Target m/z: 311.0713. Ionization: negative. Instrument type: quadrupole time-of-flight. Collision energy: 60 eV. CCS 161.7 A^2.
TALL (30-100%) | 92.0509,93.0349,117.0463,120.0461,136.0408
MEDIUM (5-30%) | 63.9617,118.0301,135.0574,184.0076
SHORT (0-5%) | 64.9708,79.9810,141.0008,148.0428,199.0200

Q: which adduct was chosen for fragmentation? [M-H]-. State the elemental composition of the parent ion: C13H15N2O5S-. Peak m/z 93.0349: C6H5O-. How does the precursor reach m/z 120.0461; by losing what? C6H9NO4S. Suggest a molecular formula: C13H16N2O5S. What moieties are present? carboxylic acid; amide; sulfonamide; benzene ring; pyrrolidine. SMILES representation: NC(=O)c1ccc(S(=O)(=O)N2CCC(CC(=O)O)C2)cc1.
